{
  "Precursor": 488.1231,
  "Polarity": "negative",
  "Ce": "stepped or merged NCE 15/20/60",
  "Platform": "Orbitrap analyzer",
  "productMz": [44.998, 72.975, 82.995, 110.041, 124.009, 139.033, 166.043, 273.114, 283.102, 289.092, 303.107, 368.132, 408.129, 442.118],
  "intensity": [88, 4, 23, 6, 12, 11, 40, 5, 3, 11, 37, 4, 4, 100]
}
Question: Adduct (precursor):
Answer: [M+HCOO]-
Question: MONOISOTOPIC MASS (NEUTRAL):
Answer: 443.1250
Question: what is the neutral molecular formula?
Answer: C21H22FN5OS2
Question: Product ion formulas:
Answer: 442.118 C21H21FN5OS2-, 303.107 C15H16FN4S-, 289.092 C14H14FN4S-, 283.102 C15H15N4S-, 110.041 C6H5FN-, 72.975 C2HOS-
Question: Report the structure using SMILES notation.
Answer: O=C(CSc1cc(N2CCN(c3ccccc3F)CC2)ncn1)NCc1cccs1
